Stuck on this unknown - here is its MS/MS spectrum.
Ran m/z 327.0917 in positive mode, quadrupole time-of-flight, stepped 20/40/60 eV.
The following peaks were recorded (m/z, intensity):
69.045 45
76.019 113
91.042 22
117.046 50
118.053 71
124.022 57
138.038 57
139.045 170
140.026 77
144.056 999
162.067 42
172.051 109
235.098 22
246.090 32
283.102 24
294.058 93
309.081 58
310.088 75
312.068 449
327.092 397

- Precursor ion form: [M+H]+
- Which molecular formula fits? C16H14N4O2S
- Predicted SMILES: CS(=O)c1ccc(NC(=O)c2cc(-n3cccn3)ccn2)cc1
